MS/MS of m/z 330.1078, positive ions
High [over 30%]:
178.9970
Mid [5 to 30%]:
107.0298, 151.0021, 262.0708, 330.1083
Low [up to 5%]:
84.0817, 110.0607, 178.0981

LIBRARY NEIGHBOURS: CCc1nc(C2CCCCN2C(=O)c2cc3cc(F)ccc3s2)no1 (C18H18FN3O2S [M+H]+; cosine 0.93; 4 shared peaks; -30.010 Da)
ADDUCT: [M+H]+
CANDIDATE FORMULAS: C9H18ClF2N7S (+1.3 ppm), C17H16FN3OS (+2.2 ppm), C15H18F2NO3P (+3.9 ppm), C12H16F5N3S (+6.1 ppm), C11H16ClF4N5 (-7.6 ppm); 59 CHNOPSFCl formulas within 10 ppm
FORMULA: C17H16FN3OS
GROUPS: amide, benzene ring, piperidine, thiophene, pyrazole, aryl fluoride
SMILES: O=C(c1cc2c(F)cccc2s1)N1CCCC(n2cccn2)C1
NAME: 1-(4-fluoro-1-benzothiophene-2-carbonyl)-3-(1H-pyrazol-1-yl)piperidine
INSTRUMENT: Bruker timsTOF Pro 2
COLLISION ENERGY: stepped 20/40/60 eV
CCS: 174.8
